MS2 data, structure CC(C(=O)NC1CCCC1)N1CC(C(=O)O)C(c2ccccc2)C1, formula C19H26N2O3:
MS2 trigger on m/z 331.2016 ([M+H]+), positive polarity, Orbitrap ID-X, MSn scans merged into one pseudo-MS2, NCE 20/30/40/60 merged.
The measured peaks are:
ProductMz,Relative intensity,Annotation
56.0495,115,C3H6N+
91.0542,112,C7H7+
128.0620,81,C10H8+
129.0698,233,C10H9+
131.0855,52,C10H11+
157.0648,42,C11H9O+
218.1177,1000,C13H16NO2+
331.2020,189,C19H27N2O3+
